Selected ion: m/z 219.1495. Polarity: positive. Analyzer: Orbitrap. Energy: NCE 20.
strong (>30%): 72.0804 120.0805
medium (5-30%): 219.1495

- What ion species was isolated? [M+H]+
- MolecularFormula: C13H18N2O
- Which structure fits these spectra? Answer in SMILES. CN1C(=O)C(Cc2ccccc2)NC1(C)C
